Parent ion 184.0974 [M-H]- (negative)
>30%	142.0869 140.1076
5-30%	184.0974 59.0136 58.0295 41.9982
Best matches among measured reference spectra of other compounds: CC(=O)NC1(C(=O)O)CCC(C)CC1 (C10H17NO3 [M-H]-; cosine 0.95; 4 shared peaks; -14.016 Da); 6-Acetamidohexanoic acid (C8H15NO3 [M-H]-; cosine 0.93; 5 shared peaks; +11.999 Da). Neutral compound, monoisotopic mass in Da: 185.1052. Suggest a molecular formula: C9H15NO3. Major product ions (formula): 142.0869 C7H12NO2-, 140.1076 C8H14NO-, 58.0295 C2H4NO-. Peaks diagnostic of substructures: 59.0136 = acetate or sugar cross-ring ion, 41.9982 = cyanate. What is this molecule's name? 1-Acetyl-2-piperidineacetic Acid. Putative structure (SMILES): C1(CC(=O)O)CCCCN1C(C)=O. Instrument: Orbitrap ID-X, MSn scans merged into one pseudo-MS2. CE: NCE 20/30/40/60 merged.
